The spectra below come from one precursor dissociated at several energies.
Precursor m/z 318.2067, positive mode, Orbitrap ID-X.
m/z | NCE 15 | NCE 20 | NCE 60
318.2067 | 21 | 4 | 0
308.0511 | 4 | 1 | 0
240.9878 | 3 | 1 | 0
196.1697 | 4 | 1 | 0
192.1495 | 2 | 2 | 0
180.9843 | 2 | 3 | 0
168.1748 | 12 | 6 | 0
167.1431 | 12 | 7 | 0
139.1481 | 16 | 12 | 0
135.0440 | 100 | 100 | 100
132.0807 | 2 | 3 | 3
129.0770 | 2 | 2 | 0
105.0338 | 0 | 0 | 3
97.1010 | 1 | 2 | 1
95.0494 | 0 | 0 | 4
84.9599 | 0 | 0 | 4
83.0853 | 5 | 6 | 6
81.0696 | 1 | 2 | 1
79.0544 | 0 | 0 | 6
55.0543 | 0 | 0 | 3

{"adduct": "[M+H]+", "fragments": "168.1748 C11H22N+, 167.1431 C11H19O+, 139.1481 C10H19+, 135.0440 C8H7O2+", "formula": "C19H27NO3", "smiles": "CCCCC1CCC(C(=O)NCc2ccc3c(c2)OCO3)CC1"}
